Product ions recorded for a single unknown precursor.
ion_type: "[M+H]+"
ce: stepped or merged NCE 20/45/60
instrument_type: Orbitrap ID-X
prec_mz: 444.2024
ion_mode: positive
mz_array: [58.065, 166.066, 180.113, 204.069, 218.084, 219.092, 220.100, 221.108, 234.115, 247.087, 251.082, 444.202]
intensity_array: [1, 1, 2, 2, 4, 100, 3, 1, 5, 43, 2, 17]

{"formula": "C25H25N5O3", "smiles": "Cc1ccc2nc(-c3cccnc3)cc(C(=O)N3CCCC3CC3(C)NC(=O)NC3=O)c2c1"}
